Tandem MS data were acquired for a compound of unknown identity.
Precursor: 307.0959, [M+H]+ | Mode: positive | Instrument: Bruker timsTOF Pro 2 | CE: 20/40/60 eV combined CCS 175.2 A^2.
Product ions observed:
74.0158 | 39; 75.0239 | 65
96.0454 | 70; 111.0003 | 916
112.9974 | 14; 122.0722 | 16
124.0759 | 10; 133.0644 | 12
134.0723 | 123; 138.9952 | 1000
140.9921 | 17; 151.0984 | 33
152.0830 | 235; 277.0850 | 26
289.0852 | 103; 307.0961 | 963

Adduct [M+H]+ -> M = 307.0959 - 1.0073 = 306.0886 Da
66 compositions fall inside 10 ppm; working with C14H15ClN4O2 (+0.9 ppm; RDBE 9).
The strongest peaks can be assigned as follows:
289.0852 C14H14ClN4O+, loss of water (H2O)
151.0984 C7H11N4+, loss of C7H5ClO2
138.9952 C7H4ClO+, loss of C7H12N4O
111.0003 C6H4Cl+, loss of C8H12N4O2
75.0239 C6H3+, loss of C8H13ClN4O2
74.0158 C6H2+, loss of C8H14ClN4O2
Correct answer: O=C(NCc1nnc(C2CCCO2)[nH]1)c1cccc(Cl)c1 with formula C14H15ClN4O2
Stereochemistry: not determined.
